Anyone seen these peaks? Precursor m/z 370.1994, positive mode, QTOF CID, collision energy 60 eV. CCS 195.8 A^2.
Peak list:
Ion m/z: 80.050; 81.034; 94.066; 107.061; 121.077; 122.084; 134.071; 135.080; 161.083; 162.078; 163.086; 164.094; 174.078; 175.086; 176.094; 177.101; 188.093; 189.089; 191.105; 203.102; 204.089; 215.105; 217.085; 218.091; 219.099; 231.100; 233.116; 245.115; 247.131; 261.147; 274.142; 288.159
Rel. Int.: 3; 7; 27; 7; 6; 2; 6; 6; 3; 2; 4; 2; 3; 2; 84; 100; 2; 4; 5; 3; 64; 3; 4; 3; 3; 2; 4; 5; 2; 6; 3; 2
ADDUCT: [M+H]+
FRAGMENTS: 204.089 C9H10N5O+, 177.101 C10H13N2O+, 176.094 C8H10N5+
FORMULA: C18H23N7O2
GROUPS: amide, tertiary amine, piperazine, furan, pyrimidine
SMILES: Cc1nc2nc(N)nn2c(C)c1CC(=O)N1CCN(Cc2ccco2)CC1
